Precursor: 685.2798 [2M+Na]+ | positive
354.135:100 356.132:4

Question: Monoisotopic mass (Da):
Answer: 331.1451
Question: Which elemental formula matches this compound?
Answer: C18H22ClN3O
Question: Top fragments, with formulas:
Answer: 354.135 C18H22ClN3NaO+
Question: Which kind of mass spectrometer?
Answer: Bruker timsTOF Pro 2
Question: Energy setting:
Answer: 40 eV
Question: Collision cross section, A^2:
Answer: 268.4
